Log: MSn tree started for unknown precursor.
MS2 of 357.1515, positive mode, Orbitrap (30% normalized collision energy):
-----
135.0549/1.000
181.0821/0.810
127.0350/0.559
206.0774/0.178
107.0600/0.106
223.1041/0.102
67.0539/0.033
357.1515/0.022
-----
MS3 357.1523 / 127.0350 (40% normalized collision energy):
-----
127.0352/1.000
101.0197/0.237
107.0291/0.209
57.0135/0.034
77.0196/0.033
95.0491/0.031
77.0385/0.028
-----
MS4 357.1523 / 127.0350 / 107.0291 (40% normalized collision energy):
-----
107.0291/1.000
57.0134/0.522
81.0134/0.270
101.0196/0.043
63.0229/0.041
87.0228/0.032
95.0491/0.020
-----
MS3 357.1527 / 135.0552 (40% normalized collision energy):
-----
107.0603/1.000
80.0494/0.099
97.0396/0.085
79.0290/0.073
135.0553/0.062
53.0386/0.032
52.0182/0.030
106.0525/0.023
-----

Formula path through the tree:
C19H19F2N4O+, minus C12H14N4O gives C7H5F2+, minus FH gives C7H4F+
C19H19F2N4O+, minus C12H12F2N2 gives C7H7N2O+
{"adduct": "[M+H]+", "formula": "C19H18F2N4O", "smiles": "Fc1ccc(C2(c3noc(CCc4cnccn4)n3)CCCC2)c(F)c1"}
